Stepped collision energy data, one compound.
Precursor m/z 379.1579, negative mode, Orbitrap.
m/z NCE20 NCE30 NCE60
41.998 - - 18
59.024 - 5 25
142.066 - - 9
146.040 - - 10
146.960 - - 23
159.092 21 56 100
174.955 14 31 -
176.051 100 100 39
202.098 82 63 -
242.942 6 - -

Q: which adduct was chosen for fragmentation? [M-H]-
Which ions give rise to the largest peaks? 202.098 C11H12N3O-; 59.024 CH3N2O-; 41.998 CNO-
What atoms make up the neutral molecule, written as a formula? C21H21FN4O2
SMILES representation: O=C(NCCc1c[nH]c2ccccc12)NC1CC(=O)N(c2ccc(F)cc2)C1
